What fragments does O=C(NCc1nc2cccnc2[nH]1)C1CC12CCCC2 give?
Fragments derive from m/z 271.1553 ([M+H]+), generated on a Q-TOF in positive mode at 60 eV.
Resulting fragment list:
strong (>30%): 105.0457 132.0566
medium (5-30%): 67.0549 77.0391 78.0343 79.0547 103.0300
weak (<5%): 76.0186 81.0707 93.0706 95.0860 120.0555
